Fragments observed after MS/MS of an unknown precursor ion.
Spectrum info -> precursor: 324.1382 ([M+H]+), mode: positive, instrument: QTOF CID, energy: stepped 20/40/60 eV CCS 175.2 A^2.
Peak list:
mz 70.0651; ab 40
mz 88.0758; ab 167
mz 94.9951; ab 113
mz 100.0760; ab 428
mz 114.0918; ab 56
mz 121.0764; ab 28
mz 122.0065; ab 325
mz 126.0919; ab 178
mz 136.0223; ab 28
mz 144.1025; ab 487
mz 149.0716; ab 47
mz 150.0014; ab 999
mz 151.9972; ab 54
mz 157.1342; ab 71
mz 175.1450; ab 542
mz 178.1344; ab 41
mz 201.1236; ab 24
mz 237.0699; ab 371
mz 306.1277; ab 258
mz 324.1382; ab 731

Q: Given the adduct [M+H]+, what is the neutral mass? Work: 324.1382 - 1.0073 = 323.1309 Da.
Even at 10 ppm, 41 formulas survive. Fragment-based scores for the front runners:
C9H20F3N3O6 +1.6 ppm, 55%
C15H21N3O3S +1.7 ppm, 99%
C12H22FN3O4S -1.8 ppm, 51%
C9H22N7O2PS +4.9 ppm, 75%
C12H19F2N3O5 +5.1 ppm, 63%
C15H21N3O3S was retained as the molecular formula: +1.7 ppm, RDBE 7, best fragment agreement.
Given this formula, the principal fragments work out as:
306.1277 C15H20N3O2S+, loss of water (H2O)
237.0699 C11H13N2O2S+, loss of morpholine (C4H9NO)
175.1450 C8H19N2O2+, loss of C7H3NOS
150.0014 C7H4NOS+, loss of C8H18N2O2
144.1025 C7H14NO2+, loss of C8H8N2OS
126.0919 C7H12NO+, loss of C8H10N2O2S
122.0065 C6H4NS+, loss of C9H18N2O3
100.0760 C5H10NO+, loss of C10H12N2O2S; methylene-morpholinium
88.0758 C4H10NO+, loss of C11H12N2O2S
Assigned: N-[2-hydroxy-3-(morpholin-4-yl)propyl]-N-methyl-4H-thieno[3,2-b]pyrrole-5-carboxamide / C15H21N3O3S / CN(CC(O)CN1CCOCC1)C(=O)c1cc2sccc2[nH]1
